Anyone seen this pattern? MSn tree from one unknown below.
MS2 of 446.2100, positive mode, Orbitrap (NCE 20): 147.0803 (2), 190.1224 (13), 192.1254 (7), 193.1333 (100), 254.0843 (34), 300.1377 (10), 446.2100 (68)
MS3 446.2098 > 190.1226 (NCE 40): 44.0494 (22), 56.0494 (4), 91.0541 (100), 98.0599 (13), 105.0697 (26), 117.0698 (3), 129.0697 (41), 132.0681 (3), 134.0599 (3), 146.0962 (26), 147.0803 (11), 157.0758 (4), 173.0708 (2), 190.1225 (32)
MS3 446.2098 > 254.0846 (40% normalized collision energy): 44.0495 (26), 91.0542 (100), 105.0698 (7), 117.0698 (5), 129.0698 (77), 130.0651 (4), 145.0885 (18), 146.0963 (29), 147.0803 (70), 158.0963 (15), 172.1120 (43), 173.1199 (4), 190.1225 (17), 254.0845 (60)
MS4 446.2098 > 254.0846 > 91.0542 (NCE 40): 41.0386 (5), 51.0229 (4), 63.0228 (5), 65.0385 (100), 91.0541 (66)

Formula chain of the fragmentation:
C23H32N3O4S+ -(C11H16N2O3S)-> C12H16NO+
C23H32N3O4S+ -(C11H16N2O)-> C12H16NO3S+ -(C5H9NO3S)-> C7H7+
Adduct: [M+H]+
Formula: C23H31N3O4S
Smiles: COc1ccccc1N1CCN(S(=O)(=O)CCNC(=O)CCCc2ccccc2)CC1
